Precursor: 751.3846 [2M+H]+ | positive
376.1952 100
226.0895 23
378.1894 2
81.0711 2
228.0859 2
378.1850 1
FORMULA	C21H29NO3S
PRECURSOR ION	C42H59N2O6S2+
FRAGMENTS	376.1952 C21H30NO3S+; 226.0895 C11H16NO2S+
RDBE	8
SMILES	O=C(C1CCC2(CCC2)CC1)N1CCC(S(=O)(=O)c2ccccc2)CC1
INSTRUMENT	Bruker timsTOF Pro 2
COLLISION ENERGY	40 eV
